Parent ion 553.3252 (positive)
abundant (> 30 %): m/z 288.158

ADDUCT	[2M+Na]+
NEUTRAL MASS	265.1678
FORMULA	C15H23NO3
RDBE	5
INSTRUMENT	Bruker timsTOF Pro 2
COLLISION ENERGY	40 eV
CCS	239.6
